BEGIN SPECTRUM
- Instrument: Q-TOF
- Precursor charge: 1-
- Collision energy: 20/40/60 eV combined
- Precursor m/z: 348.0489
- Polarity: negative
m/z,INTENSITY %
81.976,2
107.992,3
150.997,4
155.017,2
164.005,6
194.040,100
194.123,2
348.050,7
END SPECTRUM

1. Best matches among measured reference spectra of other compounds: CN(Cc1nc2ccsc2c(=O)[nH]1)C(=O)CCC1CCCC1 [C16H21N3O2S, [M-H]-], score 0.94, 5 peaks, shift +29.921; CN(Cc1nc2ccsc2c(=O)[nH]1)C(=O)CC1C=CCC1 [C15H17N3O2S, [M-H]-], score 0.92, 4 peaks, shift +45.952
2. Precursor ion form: [M-H]-
3. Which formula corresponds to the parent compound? C15H15N3O3S2
4. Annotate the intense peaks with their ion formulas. 194.040 C8H8N3OS-; 164.005 C7H4N2OS-; 150.997 C6H3N2OS-
5. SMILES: CN(Cc1nc2ccsc2c(=O)[nH]1)S(=O)(=O)Cc1ccccc1
